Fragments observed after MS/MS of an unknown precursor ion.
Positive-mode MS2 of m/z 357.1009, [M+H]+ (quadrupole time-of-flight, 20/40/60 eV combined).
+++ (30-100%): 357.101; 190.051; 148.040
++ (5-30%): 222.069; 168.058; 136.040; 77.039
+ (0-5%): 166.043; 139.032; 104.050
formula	C19H17ClN2O3
groups	amide, benzene ring, aryl chloride
smiles	O=C(CCn1c(=O)oc2ccccc21)N1CCc2ccc(Cl)cc2C1
